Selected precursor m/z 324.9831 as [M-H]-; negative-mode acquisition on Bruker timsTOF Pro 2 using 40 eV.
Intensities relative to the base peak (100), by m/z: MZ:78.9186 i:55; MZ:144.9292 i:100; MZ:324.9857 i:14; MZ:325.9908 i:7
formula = C12H11BrN2O4
fragments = 144.9292 C4H2BrO-; 78.9186 Br-
diagnostic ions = 78.9186 = bromide
name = 3-bromo-N-cyclopropyl-N-(2,5-dioxopyrrolidin-3-yl)furan-2-carboxamide
smiles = O=C1CC(N(C(=O)c2occc2Br)C2CC2)C(=O)N1
